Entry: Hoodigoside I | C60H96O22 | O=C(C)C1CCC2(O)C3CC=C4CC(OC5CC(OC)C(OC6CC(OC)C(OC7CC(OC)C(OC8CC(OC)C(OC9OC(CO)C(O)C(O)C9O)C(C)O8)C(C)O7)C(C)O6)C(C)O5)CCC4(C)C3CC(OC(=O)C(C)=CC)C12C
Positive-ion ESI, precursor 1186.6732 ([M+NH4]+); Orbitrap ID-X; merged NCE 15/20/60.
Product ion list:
(97.0645,100) C6H9O+
(113.0595,82) C6H9O2+
(145.0858,72)
(225.1124,64)
(95.0489,46) C6H7O+
(313.2168,32) C21H29O2+
(275.1130,31) C12H19O7+
(295.2059,29)
(69.0332,19) C4H5O+
(289.1648,18)
(67.0539,14) C5H7+
(413.2692,13) C26H37O4+
